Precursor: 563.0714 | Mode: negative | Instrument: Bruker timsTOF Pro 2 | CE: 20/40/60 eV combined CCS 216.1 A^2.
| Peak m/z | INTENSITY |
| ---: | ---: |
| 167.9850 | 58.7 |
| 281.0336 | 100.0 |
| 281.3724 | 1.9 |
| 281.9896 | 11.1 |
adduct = [2M-H]-
formula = C8H9F3N4O2S
fragments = 167.9850 C3HF3N3S-
smiles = O=C(Nc1nnc(C(F)(F)F)s1)NC1CC(O)C1
